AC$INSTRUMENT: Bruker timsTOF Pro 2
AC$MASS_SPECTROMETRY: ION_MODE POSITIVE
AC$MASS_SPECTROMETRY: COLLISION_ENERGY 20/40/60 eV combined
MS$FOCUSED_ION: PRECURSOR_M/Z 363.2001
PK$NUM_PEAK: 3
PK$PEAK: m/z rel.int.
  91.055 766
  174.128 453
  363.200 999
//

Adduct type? [M+H]+. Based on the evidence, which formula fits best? C19H24F2N4O. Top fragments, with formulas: 91.055 C7H7+. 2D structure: O=C(c1ccnn1CC(F)F)N(C)C1CCN(Cc2ccccc2)CC1.
